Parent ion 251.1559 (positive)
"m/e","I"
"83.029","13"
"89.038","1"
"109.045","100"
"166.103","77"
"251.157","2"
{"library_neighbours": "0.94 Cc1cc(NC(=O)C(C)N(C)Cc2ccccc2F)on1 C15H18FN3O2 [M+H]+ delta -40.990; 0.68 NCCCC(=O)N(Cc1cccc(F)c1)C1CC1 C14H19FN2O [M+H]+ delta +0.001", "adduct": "[M+H]+", "neutral_mass": "250.1481", "candidate_formulas": "C14H19FN2O (+1.9 ppm), C13H24ClFO (-5.4 ppm), C14H22N2S (-7.0 ppm), C9H22N4O2S (+9.1 ppm); 9 CHNOPSFCl formulas within 10 ppm", "formula": "C14H19FN2O", "fragments": "166.103 C10H13FN+, 109.045 C7H6F+", "smiles": "NC(CC)C(=O)N(Cc1cccc(F)c1)C1CC1", "instrument": "Bruker timsTOF Pro 2", "collision_energy": "20/40/60 eV combined", "ccs": "159.8"}
